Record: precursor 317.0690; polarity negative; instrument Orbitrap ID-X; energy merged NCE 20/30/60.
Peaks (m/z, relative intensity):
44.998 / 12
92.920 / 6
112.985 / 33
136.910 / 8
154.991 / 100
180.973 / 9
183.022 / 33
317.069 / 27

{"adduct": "[M-H]-", "formula": "C16H15ClN2O3", "smiles": "Cc1ccncc1NC(=O)Cc1cc(Cl)c2c(c1)OCCO2"}
